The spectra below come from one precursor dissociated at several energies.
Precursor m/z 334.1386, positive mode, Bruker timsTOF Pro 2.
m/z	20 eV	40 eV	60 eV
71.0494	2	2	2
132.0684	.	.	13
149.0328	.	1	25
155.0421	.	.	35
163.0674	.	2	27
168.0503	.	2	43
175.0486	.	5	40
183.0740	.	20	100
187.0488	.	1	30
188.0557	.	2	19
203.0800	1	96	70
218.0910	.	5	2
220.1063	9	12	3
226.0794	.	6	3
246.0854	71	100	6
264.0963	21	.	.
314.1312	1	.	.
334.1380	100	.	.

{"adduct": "[M+H]+", "fragments": "264.0963 C10H13F3N3O2+, 246.0854 C10H11F3N3O+, 220.1063 C9H13F3N3+, 203.0800 C9H10F3N2+, 188.0557 C8H7F3N2+, 187.0488 C8H6F3N2+, 175.0486 C7H6F3N2+, 155.0421 C7H5F2N2+", "formula": "C14H18F3N3O3", "smiles": "O=C(OC1CCOC1)N1CCC(c2ncc(C(F)(F)F)[nH]2)CC1"}
